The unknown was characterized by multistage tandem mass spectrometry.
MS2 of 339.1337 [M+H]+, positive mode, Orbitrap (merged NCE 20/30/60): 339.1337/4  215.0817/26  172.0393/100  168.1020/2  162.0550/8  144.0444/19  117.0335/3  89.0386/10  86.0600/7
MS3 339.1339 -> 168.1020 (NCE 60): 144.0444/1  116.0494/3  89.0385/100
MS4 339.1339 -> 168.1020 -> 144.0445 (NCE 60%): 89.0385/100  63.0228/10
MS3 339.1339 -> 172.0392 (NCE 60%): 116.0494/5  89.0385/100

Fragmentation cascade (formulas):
C19H19N2O4+ -(C10H5NO2)-> C9H14NO2+ -(H8O)-> C9H6NO+
C19H19N2O4+ -(C9H13NO2)-> C10H6NO2+
What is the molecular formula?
C19H18N2O4
Structural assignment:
Cc1ccc(C2COCCN2C(=O)c2c[nH]c(=O)c3ccccc23)o1
